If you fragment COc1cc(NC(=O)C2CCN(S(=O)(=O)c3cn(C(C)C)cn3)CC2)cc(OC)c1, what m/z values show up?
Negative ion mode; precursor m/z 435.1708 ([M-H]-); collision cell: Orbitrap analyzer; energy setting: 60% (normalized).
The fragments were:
188.0489:100.0
173.0381:13.5
152.0708:26.6
146.0021:62.8
137.0474:15.6
109.0765:13.3 "C6H9N2-"
77.9649:14.3 "NO2S-"
63.9618:4.9 "O2S-"
